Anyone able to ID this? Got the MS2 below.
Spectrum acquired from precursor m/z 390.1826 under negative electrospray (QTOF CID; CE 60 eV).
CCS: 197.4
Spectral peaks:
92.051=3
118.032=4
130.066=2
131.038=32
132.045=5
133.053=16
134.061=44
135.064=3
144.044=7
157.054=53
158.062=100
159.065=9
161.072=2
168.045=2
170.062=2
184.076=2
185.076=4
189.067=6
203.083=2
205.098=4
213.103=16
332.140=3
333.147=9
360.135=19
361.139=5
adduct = [M-H]-
formula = C23H25N3O3
smiles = COc1ccc2[nH]cc(C3CCN(C(=O)c4ccc(NC(C)=O)cc4)CC3)c2c1
